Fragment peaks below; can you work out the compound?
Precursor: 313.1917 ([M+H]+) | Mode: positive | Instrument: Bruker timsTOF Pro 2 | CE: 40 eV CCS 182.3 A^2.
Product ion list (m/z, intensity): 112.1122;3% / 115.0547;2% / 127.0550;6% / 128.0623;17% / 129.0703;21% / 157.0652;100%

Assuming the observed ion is [M+H]+, M is 313.1917 - 1.0073 = 312.1844 Da.
Candidate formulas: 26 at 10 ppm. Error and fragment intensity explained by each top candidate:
C10H26FN6O2P +1.7 ppm, 74%
C19H24N2O2 +2.1 ppm, 100%
C9H22F2N8O2 +3.3 ppm, 87%
Result: C19H24N2O2 explains the most MS/MS signal at +2.1 ppm, RDBE 9.
Annotated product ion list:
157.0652 C11H9O+, loss of C8H16N2O
129.0703 C10H9+, loss of C9H16N2O2
128.0623 C10H8+, loss of C9H17N2O2
127.0550 C10H7+, loss of C9H18N2O2
Here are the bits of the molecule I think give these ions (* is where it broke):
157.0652 *C(c1ccccc1)c1ccco1
Identity: N-[(furan-2-yl)(phenyl)methyl]-2-(4-methylpiperidin-1-yl)acetamide, C19H24N2O2, structure CC1CCN(CC(=O)NC(c2ccccc2)c2ccco2)CC1.
